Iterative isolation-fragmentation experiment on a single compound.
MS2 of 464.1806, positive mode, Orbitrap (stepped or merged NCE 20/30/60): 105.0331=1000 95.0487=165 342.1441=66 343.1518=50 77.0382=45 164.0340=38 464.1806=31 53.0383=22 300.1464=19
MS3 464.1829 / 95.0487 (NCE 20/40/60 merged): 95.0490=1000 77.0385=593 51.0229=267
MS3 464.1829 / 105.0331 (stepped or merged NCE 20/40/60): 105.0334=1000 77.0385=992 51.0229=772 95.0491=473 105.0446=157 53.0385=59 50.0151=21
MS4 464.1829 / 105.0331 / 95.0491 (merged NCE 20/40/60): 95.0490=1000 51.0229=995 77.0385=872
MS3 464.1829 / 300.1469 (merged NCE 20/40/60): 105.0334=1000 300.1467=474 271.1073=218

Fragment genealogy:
C25H26N3O6+, minus C18H21N3O5 gives C7H5O+
C25H26N3O6+, minus C8H6NO3 gives C17H20N2O3+
ADDUCT	[M+H]+
FORMULA	C25H25N3O6
SMILES	CCOc1cc(NC(=O)c2ccc(C)c([N+](=O)[O-])c2)c(OCC)cc1NC(=O)c1ccccc1
